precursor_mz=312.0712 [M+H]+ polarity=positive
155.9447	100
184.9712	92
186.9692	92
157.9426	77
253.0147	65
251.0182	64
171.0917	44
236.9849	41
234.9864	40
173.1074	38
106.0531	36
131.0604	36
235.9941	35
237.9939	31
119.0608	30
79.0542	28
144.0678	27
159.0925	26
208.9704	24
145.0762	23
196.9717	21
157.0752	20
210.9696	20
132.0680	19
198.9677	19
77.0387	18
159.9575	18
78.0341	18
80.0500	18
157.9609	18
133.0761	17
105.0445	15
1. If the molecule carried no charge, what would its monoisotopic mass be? 311.0633
2. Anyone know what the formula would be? C13H18BrN3O
3. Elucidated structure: NC(=O)CCC1CCCN(c2cncc(Br)c2)C1
4. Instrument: Bruker timsTOF Pro 2
5. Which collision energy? 60 eV
6. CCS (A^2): 162.6
